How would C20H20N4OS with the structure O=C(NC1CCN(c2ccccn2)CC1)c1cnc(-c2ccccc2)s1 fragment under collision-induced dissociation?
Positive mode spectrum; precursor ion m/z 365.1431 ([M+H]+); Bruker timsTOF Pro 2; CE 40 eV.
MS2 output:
strong (>30%): 107.061 [C6H7N2+] 160.022 [C9H6NS+] 188.017 [C10H6NOS+]
medium (5-30%): 78.034 [C5H4N+] 133.077 [C8H9N2+] 161.108 [C10H13N2+]
weak (<5%): 162.019 190.015
Ion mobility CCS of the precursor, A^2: 193.3
